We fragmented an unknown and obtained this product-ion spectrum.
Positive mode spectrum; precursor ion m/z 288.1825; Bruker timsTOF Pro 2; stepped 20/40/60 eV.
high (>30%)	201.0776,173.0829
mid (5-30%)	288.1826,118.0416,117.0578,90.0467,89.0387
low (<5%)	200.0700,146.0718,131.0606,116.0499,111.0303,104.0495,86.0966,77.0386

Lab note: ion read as [M+H]+, so M = 288.1825 - 1.0073 = 287.1752 Da.
10 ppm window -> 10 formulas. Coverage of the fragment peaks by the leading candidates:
C7H23ClFN9 +1.1 ppm, 43%
C15H21N5O +2.1 ppm, 100%
C15H29NS2 +3.8 ppm, 45%
In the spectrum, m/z 173.0829 is attributed to C9H9N4+ from C15H21N5O, which C15H29NS2 cannot reproduce.
Best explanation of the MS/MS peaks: C15H21N5O (+2.1 ppm, RDBE 8).
Annotated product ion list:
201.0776 C10H9N4O+, loss of C5H13N
173.0829 C9H9N4+, loss of C6H13NO
117.0578 C8H7N+, loss of C7H15N4O
116.0499 C8H6N+, loss of C7H16N4O
111.0303 C3H3N4O+, loss of C12H19N
104.0495 C7H6N+, loss of C8H16N4O
90.0467 C7H6+, loss of C8H16N5O
89.0387 C7H5+, loss of C8H17N5O
Correct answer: CCN(Cc1ccc(C(=O)Nc2nnc[nH]2)cc1)C(C)C with formula C15H21N5O
